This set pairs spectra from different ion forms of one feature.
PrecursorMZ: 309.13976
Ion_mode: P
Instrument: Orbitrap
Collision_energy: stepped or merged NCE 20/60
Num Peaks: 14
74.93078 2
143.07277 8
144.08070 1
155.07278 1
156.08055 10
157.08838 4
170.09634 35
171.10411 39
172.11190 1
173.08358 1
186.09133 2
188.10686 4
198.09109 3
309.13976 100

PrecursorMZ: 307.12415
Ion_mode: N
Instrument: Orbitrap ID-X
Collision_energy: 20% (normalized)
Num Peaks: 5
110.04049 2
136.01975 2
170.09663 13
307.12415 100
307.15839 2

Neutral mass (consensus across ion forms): 308.1325 from 309.13976 as [M+H]+, 308.1314 from 307.12415 as [M-H]-
Deduce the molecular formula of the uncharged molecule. C19H17FN2O. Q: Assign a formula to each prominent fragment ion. from the [M+H]+ precursor, 171.10411 C12H13N+; 170.09634 C12H12N+; 157.08838 C11H11N+; 156.08055 C11H10N+; 143.07277 C10H9N+. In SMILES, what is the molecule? CCc1nc2ccccc2c(C(=O)Nc2ccc(F)cc2)c1C.
